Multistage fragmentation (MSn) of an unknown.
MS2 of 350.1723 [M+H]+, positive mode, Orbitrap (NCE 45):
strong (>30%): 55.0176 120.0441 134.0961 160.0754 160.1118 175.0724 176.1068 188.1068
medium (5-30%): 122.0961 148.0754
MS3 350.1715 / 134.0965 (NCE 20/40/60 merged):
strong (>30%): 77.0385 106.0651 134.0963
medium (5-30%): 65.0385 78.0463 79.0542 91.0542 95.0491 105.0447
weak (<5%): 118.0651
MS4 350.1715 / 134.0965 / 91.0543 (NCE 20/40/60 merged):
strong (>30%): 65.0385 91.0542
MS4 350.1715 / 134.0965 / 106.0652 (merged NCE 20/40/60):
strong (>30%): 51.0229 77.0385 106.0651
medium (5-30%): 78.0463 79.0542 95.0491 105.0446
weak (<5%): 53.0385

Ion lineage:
C18H20N7O+, minus C9H8N6O gives C9H12N+, minus C2H5N gives C7H7+
C18H20N7O+, minus C9H8N6O gives C9H12N+, minus C2H4 gives C7H8N+
1. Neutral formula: C18H19N7O
2. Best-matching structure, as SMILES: CCN(C(=O)C1CN(c2cc(-n3cncn3)ncn2)C1)c1ccccc1
